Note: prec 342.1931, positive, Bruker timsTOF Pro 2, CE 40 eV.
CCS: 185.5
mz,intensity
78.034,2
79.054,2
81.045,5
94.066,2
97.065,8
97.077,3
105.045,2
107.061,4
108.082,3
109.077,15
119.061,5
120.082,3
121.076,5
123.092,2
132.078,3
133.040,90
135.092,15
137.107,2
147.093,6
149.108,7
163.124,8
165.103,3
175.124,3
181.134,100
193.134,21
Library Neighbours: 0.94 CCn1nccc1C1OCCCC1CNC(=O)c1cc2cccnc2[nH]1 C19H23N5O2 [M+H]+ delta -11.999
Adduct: [M+H]+
Neutral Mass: 341.1852
Formula: C18H23N5O2
Fragments: 193.134 C11H17N2O+; 181.134 C10H17N2O+; 163.124 C10H15N2+; 149.108 C9H13N2+; 135.092 C8H11N2+; 133.040 C7H5N2O+; 109.077 C6H9N2+; 97.065 C6H9O+
Smiles: CCn1nccc1C1OCCCC1CNC(=O)c1ccc(C#N)n1C
Name: 5-cyano-N-{[(2R,3S)-2-(1-ethyl-1H-pyrazol-5-yl)oxan-3-yl]methyl}-1-methyl-1H-pyrrole-2-carboxamide
